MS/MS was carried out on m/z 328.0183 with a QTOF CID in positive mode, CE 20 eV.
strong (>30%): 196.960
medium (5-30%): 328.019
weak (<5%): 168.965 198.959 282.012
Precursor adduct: [M+H]+. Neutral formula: C13H14BrNO4. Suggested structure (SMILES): Cc1ccc(Br)cc1C(=O)N1CCOC(C(=O)O)C1.
